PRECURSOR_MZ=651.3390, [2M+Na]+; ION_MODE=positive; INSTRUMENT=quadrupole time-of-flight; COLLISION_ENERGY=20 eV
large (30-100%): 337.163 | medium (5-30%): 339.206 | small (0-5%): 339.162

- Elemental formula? C17H22N4O2
- Precursor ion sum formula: C34H44N8NaO4+
- Product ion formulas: 337.163 C17H22N4NaO2+
- What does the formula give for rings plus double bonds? 9
